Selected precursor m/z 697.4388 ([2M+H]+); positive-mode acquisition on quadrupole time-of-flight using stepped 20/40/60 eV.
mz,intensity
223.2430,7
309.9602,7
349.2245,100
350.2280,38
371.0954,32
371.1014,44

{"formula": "C18H28N4O3"}
